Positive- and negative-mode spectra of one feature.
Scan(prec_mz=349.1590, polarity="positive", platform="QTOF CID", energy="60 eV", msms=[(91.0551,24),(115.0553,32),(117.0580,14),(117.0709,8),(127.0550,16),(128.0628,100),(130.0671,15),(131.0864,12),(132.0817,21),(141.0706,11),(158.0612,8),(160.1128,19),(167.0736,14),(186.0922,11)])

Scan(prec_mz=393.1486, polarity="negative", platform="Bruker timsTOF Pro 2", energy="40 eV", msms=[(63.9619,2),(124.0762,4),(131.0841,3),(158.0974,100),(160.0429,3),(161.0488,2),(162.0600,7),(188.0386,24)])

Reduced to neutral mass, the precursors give 348.1517 from 349.1590 as [M+H]+; 348.1504 from 393.1486 as [M+HCOO]-.
Which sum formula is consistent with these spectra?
C18H24N2O3S
Key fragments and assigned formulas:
from the [M+HCOO]- precursor, 188.0386 C7H10NO3S-, 162.0600 C6H12NO2S-, 158.0974 C11H12N-, 124.0762 C7H10NO-
Inferred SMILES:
O=C(NCC1CCS(=O)(=O)CC1)N1CCC=C(c2ccccc2)C1
